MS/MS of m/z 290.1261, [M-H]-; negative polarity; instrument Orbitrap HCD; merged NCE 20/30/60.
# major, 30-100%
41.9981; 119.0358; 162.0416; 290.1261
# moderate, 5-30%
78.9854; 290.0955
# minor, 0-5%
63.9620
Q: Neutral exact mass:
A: 291.1331
Q: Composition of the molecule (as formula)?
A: C13H17N5O3
Q: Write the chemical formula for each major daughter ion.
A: 162.0416 C6H4N5O-; 119.0358 C5H3N4-; 41.9981 CNO-
Q: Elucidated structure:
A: CCC(CC)(CNC(=O)c1nc2ncccn2n1)C(=O)O
